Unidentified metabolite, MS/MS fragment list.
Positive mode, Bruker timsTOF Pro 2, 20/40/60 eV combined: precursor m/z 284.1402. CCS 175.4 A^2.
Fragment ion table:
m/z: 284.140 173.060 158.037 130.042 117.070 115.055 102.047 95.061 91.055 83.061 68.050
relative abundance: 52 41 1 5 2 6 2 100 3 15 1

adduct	[M+H]+
formula	C16H17N3O2
smiles	CCc1ccc2occ(C(=O)NCc3ccnn3C)c2c1
